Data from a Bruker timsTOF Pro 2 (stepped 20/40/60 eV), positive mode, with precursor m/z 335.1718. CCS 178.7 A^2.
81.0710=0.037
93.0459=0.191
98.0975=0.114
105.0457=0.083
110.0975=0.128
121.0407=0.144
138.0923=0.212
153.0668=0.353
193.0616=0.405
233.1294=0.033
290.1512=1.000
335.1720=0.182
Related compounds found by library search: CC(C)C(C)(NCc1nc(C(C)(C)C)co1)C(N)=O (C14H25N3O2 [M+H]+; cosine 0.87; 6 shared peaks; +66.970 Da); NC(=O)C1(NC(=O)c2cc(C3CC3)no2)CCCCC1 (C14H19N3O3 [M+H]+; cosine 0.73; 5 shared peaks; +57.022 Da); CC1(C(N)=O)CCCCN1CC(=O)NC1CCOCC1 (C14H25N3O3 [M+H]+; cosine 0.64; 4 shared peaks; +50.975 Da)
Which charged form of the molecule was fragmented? [M+H]+
Which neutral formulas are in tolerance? C16H22N4O4 (+1.3 ppm), C13H26ClF3N2O2 (+3.1 ppm), C14H27N2O5P (-3.7 ppm), C15H25F2N2O2P (+7.0 ppm); 34 CHNOPSFCl formulas within 10 ppm
Anyone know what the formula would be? C16H22N4O4
In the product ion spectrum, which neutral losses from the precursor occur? CH3NO (formamide (or NH3 + CO)) to 290.1512
Moieties: ester, amide, methoxy, secondary amine, pyridine
Compound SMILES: COC(=O)c1cccc(NC(=O)CNC2(C(N)=O)CCCCC2)n1
